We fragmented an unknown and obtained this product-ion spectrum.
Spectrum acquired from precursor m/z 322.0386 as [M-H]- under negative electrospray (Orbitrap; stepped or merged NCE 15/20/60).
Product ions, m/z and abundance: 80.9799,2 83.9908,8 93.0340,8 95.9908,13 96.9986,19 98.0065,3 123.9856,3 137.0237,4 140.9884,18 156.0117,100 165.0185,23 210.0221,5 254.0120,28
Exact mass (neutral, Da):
323.0464
MolecularFormula:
C14H13NO6S
SMILES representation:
C(=O)(Nc1ccsc1C(=O)OC)C1C2C=CC(O2)C1C(=O)O
What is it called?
3-({[2-(methoxycarbonyl)-3-thienyl]amino}carbonyl)-7-oxabicyclo[2.2.1]hept-5-ene-2-carboxylic acid
